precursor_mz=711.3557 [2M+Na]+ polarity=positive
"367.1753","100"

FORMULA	C18H24N4O3
RDBE	9
INSTRUMENT	Bruker timsTOF Pro 2
COLLISION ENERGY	20/40/60 eV combined
CCS	269.2
